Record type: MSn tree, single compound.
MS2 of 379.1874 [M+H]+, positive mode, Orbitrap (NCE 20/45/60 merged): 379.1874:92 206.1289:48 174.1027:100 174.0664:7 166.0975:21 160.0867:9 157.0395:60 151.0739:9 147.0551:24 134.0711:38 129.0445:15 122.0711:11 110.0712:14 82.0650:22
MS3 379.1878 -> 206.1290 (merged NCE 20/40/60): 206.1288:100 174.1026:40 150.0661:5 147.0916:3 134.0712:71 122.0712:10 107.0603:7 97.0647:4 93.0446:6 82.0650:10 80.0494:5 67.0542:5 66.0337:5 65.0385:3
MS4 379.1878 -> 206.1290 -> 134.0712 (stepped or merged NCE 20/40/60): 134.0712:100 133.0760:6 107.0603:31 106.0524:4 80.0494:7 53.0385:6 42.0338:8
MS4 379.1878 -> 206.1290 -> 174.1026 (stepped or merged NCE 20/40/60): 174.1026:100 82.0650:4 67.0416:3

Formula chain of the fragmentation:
C20H23N6O2+ -(C9H7N3O)-> C11H16N3O+ -(C4H8O)-> C7H8N3+
C20H23N6O2+ -(C9H7N3O)-> C11H16N3O+ -(CH4O)-> C10H12N3+
Q: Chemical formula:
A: C20H22N6O2
Q: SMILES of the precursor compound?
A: COC1CC(CNC(=O)c2cnc3cnccc3c2)N(c2cc(C)ncn2)C1
